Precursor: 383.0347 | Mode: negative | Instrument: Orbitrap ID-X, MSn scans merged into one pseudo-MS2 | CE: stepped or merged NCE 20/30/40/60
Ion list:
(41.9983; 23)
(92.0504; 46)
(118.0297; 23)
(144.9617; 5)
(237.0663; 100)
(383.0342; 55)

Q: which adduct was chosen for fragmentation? [M-H]-
So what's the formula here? C20H14Cl2N2O2
Translate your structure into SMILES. c1c(Cl)ccc(C(=O)Nc2ccc(C(=O)Nc3ccccc3)cc2)c1Cl
